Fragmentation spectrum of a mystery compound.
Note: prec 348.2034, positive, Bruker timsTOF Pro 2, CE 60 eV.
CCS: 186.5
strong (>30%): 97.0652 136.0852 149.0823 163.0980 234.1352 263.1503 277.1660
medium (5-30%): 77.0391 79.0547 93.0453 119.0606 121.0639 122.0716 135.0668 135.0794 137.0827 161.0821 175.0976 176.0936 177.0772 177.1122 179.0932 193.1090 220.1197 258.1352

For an [M+H]+ ion, the uncharged species has mass 348.2034 - 1.0073 = 347.1961 Da.
Considering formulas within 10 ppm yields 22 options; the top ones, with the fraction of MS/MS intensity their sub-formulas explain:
C17H25N5O3 +1.1 ppm, 100%
C11H26N9O2P +4.1 ppm, 95%
C17H30FNO3S +8.9 ppm, 89%
Of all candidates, C17H25N5O3 explains the product ions best (+1.1 ppm, RDBE 8).
Fragment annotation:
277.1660 C14H21N4O2+, loss of C3H5NO
263.1503 C13H19N4O2+, loss of C4H7NO
234.1352 C11H16N5O+, loss of C6H10O2
163.0980 C8H11N4+, loss of C9H15NO3
149.0823 C7H9N4+, loss of C10H17NO3
The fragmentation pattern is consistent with CN1CCN(c2cc(N3CCOC4(CCCOC4)C3)ncn2)CC1=O, formula C17H25N5O3.
